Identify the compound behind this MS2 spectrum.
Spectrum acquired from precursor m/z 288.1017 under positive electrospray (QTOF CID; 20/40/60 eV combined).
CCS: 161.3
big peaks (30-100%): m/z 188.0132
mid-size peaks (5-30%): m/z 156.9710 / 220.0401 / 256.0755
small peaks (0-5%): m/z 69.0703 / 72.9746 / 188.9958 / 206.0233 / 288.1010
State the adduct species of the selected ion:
[M+H]+
Neutral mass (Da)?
287.0940
Formula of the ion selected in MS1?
C11H18N3O4S+
For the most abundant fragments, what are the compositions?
220.0401 C6H10N3O4S+, 188.0132 C5H6N3O3S+, 156.9710 C4HN2O3S+
Peak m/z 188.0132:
C5H6N3O3S+
Single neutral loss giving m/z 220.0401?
C5H8
What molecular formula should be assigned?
C11H17N3O4S
Sum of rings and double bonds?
5
Substructures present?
ester, methoxy, sulfonamide, pyrazole
Structure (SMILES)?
COC(=O)c1cc(S(=O)(=O)N(C)C(C)C2CC2)[nH]n1
